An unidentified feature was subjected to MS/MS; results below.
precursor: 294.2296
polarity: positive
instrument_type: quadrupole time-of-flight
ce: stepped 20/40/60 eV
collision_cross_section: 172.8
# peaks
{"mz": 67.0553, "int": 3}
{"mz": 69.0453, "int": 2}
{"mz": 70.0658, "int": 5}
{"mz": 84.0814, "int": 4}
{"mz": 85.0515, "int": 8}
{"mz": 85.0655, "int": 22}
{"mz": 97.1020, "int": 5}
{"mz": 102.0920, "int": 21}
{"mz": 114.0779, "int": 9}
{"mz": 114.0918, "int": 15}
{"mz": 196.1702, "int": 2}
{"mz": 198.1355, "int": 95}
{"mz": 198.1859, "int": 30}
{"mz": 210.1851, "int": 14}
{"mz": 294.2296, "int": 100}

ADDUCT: [M+H]+
FORMULA: C15H27N5O
SMILES: n1(C)nnc(CN(CC2CCCO2)C2CCC(C)CC2)n1
NAME: 4-methyl-N-[(2-methyl-2H-1,2,3,4-tetrazol-5-yl)methyl]-N-[(oxolan-2-yl)methyl]cyclohexan-1-amine
